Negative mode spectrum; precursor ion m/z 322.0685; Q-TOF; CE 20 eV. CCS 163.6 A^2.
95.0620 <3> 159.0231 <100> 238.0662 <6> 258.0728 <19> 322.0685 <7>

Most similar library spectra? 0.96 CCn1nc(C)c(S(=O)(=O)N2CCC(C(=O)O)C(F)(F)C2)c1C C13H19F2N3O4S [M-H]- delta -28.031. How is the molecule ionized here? [M-H]-. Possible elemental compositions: C19H11F2NO2 (0.0 ppm), C11H15F2N3O4S (+2.0 ppm), C22H10FNO (+3.5 ppm), C15H7F2N7 (+8.3 ppm); 75 CHNOPSFCl formulas within 10 ppm. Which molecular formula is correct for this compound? C11H15F2N3O4S. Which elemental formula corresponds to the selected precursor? C11H14F2N3O4S-. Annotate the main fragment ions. 159.0231 C5H7N2O2S-. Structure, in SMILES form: CCn1cc(S(=O)(=O)N2CCC(C(=O)O)C(F)(F)C2)cn1.
